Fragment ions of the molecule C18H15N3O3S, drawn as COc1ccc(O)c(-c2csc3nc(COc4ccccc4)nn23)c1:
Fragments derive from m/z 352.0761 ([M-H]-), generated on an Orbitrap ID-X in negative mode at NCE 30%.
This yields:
{"m_z": [57.9753,93.0341,259.0408,337.0511,352.0745],
 "RelativeIntensity": [17,100,10,8,5],
 "ann": ["","C6H5O-","","C17H11N3O3S-","C18H14N3O3S-"]}
